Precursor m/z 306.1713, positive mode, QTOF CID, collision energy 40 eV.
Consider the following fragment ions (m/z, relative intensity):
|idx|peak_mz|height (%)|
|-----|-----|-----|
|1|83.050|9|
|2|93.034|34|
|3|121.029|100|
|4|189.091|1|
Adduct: [M+H]+
Neutral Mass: 305.1627
Formula: C17H23NO4
Fragments: 121.029 C7H5O2+; 93.034 C6H5O+; 83.050 C5H7O+
Rdbe: 7
Smiles: CC(C)=CCOc1cccc(C(=O)NCC2(O)CCOC2)c1
